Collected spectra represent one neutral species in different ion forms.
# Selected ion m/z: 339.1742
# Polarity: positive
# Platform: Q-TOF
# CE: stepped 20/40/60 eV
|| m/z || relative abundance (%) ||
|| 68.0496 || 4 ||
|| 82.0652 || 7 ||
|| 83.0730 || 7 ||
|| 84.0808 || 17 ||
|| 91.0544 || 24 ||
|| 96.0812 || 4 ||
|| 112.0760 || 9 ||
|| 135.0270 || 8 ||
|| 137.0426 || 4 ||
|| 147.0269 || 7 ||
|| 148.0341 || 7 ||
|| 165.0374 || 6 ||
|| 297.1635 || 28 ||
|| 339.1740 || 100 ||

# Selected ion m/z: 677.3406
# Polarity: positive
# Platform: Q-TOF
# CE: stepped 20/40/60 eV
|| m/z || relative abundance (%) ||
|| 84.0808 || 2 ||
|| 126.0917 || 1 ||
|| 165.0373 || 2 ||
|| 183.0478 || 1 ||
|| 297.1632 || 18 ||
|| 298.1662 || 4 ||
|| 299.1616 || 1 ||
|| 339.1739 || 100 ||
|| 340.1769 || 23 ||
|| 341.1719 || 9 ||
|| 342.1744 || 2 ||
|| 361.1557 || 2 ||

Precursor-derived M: 338.1669 from 339.1742 as [M+H]+, 338.1667 from 677.3406 as [2M+H]+.
Question: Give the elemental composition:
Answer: C17H26N2O3S
Question: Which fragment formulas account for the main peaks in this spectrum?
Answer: from the [2M+H]+ precursor, 339.1739 C17H27N2O3S+, 297.1632 C15H25N2O2S+
Question: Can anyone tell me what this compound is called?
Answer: N-[(1-acetylpyrrolidin-3-yl)methyl]-N-methyl-2-(propan-2-yl)benzene-1-sulfonamide
Question: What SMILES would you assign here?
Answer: CC(=O)N1CCC(CN(C)S(=O)(=O)c2ccccc2C(C)C)C1
